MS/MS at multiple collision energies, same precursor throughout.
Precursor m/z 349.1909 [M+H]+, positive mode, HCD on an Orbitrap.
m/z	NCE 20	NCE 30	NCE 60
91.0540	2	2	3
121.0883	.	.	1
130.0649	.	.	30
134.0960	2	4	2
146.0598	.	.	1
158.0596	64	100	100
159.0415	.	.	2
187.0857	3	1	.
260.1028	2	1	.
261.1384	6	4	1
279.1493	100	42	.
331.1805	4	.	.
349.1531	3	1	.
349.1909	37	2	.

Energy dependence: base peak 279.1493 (C18H19N2O+) at low CE -> 158.0596 (C10H8NO+) at high CE.
Formula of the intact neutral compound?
C22H24N2O2
Connectivity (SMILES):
CCCC(=O)N(Cc1cc2ccccc2[nH]c1=O)c1ccc(C)c(C)c1
